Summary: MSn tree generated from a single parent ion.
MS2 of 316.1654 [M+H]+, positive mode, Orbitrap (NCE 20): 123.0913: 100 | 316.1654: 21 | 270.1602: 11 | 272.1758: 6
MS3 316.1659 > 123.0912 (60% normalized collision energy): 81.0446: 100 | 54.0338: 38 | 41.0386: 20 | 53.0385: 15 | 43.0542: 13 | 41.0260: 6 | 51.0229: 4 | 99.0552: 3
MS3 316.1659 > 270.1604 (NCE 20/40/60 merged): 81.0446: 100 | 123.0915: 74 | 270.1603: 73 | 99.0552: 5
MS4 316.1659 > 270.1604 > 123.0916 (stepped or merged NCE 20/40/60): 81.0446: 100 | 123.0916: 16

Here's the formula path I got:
C17H22N3O3+ -(C10H11NO3)-> C7H11N2+
C17H22N3O3+ -(CH2O2)-> C16H20N3O+ -(C9H9NO)-> C7H11N2+
{"formula": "C17H21N3O3", "smiles": "CC(C)n1ccc(CN2CCOc3ccccc3C2C(=O)O)n1"}
